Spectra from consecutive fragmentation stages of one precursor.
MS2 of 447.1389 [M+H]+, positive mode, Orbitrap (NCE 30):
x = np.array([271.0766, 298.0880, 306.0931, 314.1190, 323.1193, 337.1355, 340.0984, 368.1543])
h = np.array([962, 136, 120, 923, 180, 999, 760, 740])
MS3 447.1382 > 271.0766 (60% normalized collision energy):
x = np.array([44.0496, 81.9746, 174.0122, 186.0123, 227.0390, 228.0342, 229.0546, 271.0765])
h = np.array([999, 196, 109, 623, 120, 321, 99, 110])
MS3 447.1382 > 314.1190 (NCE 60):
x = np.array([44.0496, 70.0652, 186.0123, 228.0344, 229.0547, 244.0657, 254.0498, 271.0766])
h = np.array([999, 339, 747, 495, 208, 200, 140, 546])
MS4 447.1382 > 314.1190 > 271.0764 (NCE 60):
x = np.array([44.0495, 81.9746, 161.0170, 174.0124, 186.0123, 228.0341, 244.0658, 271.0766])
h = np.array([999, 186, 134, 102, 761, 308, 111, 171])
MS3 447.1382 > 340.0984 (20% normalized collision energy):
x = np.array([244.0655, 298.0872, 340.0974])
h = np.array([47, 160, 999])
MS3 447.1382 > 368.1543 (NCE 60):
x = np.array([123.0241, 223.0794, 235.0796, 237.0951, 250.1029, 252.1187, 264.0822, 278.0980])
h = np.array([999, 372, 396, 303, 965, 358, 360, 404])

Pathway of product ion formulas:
C22H24FN2O5S+ -(CFO3)-> C21H24N2O2S+
Write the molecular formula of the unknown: C22H23FN2O5S. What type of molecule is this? Phenylpropanoids and polyketides > 2-arylbenzofuran flavonoids. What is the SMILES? CNC(=O)c1c(-c2ccc(F)cc2)oc2cc(N(CCO)S(C)(=O)=O)c(C3CC3)cc12. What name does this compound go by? Nesbuvir.
